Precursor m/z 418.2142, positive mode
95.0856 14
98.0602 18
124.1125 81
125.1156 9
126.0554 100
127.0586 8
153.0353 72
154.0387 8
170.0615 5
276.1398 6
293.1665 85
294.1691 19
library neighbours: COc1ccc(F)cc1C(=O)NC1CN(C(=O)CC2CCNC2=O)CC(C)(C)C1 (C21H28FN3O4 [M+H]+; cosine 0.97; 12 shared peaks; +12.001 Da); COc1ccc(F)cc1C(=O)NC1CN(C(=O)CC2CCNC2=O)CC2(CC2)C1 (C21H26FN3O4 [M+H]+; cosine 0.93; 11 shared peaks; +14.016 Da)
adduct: [M+H]+
candidate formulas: C22H28FN3O4 (+1.3 ppm), C14H33ClFN7O2S (-4.7 ppm), C30H27NO (-5.6 ppm), C22H29ClFN5 (-6.3 ppm); 101 CHNOPSFCl formulas within 10 ppm
formula: C22H28FN3O4
smiles: COc1ccc(F)cc1C(=O)NC1CN(C(=O)CC2CCNC2=O)CCC12CCC2
name: 5-fluoro-2-methoxy-N-{7-[2-(2-oxopyrrolidin-3-yl)acetyl]-7-azaspiro[3.5]nonan-5-yl}benzamide
instrument: Bruker timsTOF Pro 2
collision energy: 40 eV
ccs: 190.4
